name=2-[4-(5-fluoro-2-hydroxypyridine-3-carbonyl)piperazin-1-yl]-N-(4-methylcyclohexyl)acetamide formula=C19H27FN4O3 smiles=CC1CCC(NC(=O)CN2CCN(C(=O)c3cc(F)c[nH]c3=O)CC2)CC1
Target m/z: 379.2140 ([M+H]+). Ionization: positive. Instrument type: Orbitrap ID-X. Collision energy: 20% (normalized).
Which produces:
99.092:233 183.056:29 238.099:661 240.207:69 379.213:999
